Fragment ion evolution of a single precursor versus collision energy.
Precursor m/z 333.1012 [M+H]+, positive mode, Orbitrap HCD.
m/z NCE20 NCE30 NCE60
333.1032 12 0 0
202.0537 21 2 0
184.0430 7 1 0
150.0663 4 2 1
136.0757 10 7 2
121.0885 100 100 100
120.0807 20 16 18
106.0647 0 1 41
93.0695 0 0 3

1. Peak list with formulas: 121.0885 C8H11N+; 120.0807 C8H10N+; 106.0647 C7H8N+
2. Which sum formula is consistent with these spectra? C15H16N4O3S
3. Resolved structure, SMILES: Cc1ccc(NS(=O)(=O)c2cc3c(=O)n(C)ncn3c2)cc1C
4. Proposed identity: N-(3,4-DIMETHYLPHENYL)-2-METHYL-1-OXO-1H,2H-PYRROLO[1,2-D][1,2,4]TRIAZINE-7-SULFONAMIDE
